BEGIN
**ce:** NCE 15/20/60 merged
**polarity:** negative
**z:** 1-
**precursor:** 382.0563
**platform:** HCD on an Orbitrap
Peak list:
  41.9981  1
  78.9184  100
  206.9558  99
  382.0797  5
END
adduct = [M-H]-
formula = C19H18BrN3O
fragments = 206.9558 C8H4BrN2-; 78.9184 Br-
diagnostic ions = 78.9184 = bromide
class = Pyridines and derivatives / Halopyridines
smiles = CCCC(NC(=O)C(C#N)=Cc1cccc(Br)n1)c1ccccc1
